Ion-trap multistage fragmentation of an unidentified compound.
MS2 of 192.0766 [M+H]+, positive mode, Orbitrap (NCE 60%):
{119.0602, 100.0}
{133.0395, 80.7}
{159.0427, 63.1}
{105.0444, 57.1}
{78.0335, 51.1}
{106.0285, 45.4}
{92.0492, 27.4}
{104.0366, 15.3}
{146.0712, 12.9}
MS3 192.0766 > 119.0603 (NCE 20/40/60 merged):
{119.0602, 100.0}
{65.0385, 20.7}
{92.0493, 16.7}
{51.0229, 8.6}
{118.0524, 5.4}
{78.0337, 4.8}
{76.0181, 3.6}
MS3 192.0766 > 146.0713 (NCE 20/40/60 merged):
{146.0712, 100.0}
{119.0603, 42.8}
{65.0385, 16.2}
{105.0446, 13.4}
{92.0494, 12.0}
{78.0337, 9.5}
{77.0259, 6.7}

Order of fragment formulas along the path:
C9H10N3O2+ -(CH2O2)-> C8H8N3+
1. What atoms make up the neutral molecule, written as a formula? C9H9N3O2
2. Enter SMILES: Cn1cc(-c2c[nH]cc2C(=O)O)cn1
